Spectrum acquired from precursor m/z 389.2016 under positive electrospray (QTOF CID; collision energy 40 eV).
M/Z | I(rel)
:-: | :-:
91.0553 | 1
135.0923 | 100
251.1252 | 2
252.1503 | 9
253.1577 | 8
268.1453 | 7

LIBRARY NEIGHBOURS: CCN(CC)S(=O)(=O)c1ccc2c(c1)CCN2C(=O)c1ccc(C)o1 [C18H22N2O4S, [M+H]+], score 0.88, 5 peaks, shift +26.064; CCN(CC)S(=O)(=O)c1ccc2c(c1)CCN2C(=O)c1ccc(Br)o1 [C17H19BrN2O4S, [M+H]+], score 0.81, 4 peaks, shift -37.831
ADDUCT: [M+H]+
NEUTRAL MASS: 388.1933
FORMULA: C20H28N4O2S
PRECURSOR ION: C20H29N4O2S+
FRAGMENTS: 252.1503 C16H18N3+, 135.0923 C8H11N2+
NAME: N,N-diethyl-1-({4H,5H,6H,7H-pyrazolo[1,5-a]pyridin-2-yl}methyl)-2,3-dihydro-1H-indole-5-sulfonamide
SMILES: CCN(CC)S(=O)(=O)c1ccc2c(c1)CCN2Cc1cc2n(n1)CCCC2
